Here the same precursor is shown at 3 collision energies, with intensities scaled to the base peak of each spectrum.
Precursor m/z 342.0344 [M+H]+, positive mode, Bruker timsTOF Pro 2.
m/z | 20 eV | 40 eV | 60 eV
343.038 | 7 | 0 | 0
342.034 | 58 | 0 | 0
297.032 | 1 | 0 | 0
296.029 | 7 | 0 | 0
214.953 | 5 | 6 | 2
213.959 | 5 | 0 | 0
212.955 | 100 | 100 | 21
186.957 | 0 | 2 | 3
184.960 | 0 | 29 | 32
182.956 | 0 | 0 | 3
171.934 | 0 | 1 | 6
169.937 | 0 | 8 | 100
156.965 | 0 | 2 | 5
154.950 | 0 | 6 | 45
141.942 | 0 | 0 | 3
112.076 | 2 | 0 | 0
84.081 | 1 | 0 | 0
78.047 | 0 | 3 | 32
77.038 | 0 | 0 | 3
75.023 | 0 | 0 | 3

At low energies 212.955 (C8H6BrO2+) dominates the spectrum; 169.937 (C6H3BrO+) does so at high energies.
{"fragments": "212.955 C8H6BrO2+, 184.960 C7H6BrO+, 169.937 C6H3BrO+, 154.950 C6H4Br+, 78.047 C6H6+", "formula": "C14H16BrNO4", "smiles": "COc1ccc(Br)c(C(=O)N2CCC(C)(C(=O)O)C2)c1"}
